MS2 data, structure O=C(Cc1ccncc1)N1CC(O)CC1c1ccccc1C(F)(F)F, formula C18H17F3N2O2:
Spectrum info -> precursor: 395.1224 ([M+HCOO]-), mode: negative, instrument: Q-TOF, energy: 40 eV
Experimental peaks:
[118.030, 100] [C7H4NO-]
[92.050, 88] [C6H6N-]
[160.076, 61] [C10H10NO-]
[84.010, 21] [C3H2NO2-]
[170.063, 17]
[182.061, 10] [C12H8NO-]
[194.101, 9]
[84.044, 6] [C4H6NO-]
[120.047, 5]
[186.072, 5]
[143.062, 4] [C9H7N2-]
[145.024, 2]
CCS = 185.5
